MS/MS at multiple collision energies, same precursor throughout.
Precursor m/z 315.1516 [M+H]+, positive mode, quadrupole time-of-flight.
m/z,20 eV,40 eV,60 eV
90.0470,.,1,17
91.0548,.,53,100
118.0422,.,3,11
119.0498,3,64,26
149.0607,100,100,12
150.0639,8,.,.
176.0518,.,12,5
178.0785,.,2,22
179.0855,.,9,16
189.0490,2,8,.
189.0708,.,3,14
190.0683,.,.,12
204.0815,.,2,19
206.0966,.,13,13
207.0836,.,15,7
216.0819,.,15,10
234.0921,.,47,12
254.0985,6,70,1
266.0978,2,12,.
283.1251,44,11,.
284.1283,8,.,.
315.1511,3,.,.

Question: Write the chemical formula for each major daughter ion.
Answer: 283.1251 C17H16FN2O+, 266.0978 C17H13FNO+, 254.0985 C16H13FNO+, 216.0819 C13H11FNO+, 206.0966 C15H12N+, 176.0518 C10H7FNO+, 149.0607 C9H9O2+
Question: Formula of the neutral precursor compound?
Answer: C18H19FN2O2
Question: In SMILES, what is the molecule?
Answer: C(=O)(Nc1ccc2c(c1F)CCNC2)c1ccccc1COC
